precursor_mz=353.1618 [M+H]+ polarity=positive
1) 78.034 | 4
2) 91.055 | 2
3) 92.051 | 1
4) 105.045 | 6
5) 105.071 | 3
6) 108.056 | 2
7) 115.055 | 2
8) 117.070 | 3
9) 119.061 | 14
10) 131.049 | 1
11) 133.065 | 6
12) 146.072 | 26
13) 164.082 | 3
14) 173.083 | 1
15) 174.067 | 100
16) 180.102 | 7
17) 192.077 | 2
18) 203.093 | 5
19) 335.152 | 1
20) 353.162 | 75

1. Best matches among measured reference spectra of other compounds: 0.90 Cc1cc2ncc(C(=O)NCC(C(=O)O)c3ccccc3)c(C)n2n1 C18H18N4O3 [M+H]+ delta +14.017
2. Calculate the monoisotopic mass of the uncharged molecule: 352.1535
3. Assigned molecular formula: C19H20N4O3
4. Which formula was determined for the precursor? C19H21N4O3+
5. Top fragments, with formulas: 203.093 C10H11N4O+, 180.102 C10H14NO2+, 174.067 C9H8N3O+, 146.072 C8H8N3+, 133.065 C9H9O+, 117.070 C9H9+
6. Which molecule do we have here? 2-benzyl-3-({2,7-dimethylpyrazolo[1,5-a]pyrimidin-6-yl}formamido)propanoic acid
7. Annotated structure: Cc1cc2ncc(C(=O)NCC(Cc3ccccc3)C(=O)O)c(C)n2n1
8. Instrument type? Bruker timsTOF Pro 2
9. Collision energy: stepped 20/40/60 eV
10. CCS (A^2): 183.9
